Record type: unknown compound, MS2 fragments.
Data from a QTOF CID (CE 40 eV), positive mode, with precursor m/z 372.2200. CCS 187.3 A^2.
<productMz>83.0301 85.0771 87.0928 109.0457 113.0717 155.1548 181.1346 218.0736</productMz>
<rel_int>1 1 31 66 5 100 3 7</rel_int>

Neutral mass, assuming [M+H]+: 372.2200 - 1.0073 = 371.2127 Da.
40 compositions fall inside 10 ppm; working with C20H26FN5O (+1.6 ppm; RDBE 10).
Key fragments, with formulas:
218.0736 C11H9FN3O+, loss of C9H18N2
155.1548 C9H19N2+, loss of C11H8FN3O
113.0717 C5H9N2O+, loss of C15H18FN3
109.0457 C7H6F+, loss of C13H21N5O; fluorobenzyl
87.0928 C4H11N2+, loss of C16H16FN3O
These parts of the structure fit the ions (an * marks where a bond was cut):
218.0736 *C(=O)Nc1ccnn1Cc1ccccc1F
155.1548 *N1CCN(C2CCCC2)CC1
113.0717 *C(=O)N1CCN(*)CC1
109.0457 *Cc1ccccc1F
The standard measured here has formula C20H26FN5O and structure O=C(Nc1ccnn1Cc1ccccc1F)N1CCN(C2CCCC2)CC1.
